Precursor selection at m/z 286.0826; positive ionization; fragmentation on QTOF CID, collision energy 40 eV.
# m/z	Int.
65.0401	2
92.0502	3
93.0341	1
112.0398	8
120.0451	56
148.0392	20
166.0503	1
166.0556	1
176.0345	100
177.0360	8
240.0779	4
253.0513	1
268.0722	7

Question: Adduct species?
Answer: [M+H]+
Question: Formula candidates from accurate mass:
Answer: C14H11N3O4 (+1.3 ppm), C12H8FN7O (-7.4 ppm), C13H14F2NO2P (+8.1 ppm), C10H17ClFNO5 (-9.1 ppm); 35 CHNOPSFCl formulas within 10 ppm
Question: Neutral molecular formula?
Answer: C14H11N3O4
Question: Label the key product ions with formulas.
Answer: 268.0722 C14H10N3O3+, 240.0779 C13H10N3O2+, 176.0345 C9H6NO3+, 148.0392 C8H6NO2+, 120.0451 C7H6NO+
Question: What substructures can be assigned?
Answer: amide, benzene ring, pyridine
Question: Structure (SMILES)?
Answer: N(C(=O)c1cccc2c1oc(=O)n2C)c1ccncc1O
